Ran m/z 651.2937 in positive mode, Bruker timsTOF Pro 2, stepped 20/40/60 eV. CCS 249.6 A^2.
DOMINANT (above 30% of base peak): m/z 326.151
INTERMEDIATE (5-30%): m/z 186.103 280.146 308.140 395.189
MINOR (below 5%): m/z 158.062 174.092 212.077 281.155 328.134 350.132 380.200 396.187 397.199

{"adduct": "[2M+H]+", "formula": "C18H19N3O3", "smiles": "c1(-c2cccc(NC(=O)C3CCC(C(=O)O)C3)c2)ccnc(C)n1", "name": "rac-(1R,3S)-3-{[3-(2-methylpyrimidin-4-yl)phenyl]carbamoyl}cyclopentane-1-carboxylic acid"}
